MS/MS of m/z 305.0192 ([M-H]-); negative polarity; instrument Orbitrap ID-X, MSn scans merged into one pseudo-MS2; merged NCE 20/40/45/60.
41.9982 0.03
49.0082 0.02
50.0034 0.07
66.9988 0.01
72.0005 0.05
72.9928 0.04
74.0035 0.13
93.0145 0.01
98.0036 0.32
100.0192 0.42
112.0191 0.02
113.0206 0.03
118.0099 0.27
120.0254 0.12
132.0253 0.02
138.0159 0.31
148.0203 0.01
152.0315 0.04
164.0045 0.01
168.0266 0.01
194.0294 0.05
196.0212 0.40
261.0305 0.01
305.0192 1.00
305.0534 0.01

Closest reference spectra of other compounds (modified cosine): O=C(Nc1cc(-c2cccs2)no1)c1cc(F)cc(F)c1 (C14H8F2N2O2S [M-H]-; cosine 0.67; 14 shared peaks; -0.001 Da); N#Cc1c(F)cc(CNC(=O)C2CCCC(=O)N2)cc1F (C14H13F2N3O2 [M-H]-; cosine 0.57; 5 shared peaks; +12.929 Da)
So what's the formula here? C14H8F2N2O2S
What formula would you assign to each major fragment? 138.0159 C7H2F2N-; 120.0254 C7H3FN-; 118.0099 C7HFN-; 72.0005 C6-; 50.0034 C3N-
What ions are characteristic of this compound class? 41.9982 = cyanate
Propose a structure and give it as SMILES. c1sccc1-c1cc(NC(=O)c2ccc(F)c(F)c2)on1
